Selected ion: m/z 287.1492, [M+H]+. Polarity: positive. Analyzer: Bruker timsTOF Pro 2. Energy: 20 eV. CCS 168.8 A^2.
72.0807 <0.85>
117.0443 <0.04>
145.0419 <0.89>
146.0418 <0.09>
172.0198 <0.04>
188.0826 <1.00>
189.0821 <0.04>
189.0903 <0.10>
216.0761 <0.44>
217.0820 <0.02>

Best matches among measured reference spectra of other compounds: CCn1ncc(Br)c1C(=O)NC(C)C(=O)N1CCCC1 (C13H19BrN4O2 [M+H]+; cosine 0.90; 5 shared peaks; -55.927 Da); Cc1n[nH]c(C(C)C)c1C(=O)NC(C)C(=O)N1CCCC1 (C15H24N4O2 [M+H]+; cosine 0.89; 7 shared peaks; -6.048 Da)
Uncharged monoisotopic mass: 286.1430
Formula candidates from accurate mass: C8H15FN10O (+1.7 ppm), C15H26OS2 (-2.0 ppm), C15H18N4O2 (-3.7 ppm), C10H21F3N4S (-6.9 ppm), C12H19FN4O3 (-7.7 ppm); 24 CHNOPSFCl formulas within 10 ppm
Candidate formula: C15H18N4O2
Loss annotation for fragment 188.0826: C5H9NO
Connectivity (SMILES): c1cc2cn[nH]c2cc1C(=O)NC(C)C(=O)N1CCCC1
Identity: N-[1-oxo-1-(pyrrolidin-1-yl)propan-2-yl]-1H-indazole-6-carboxamide
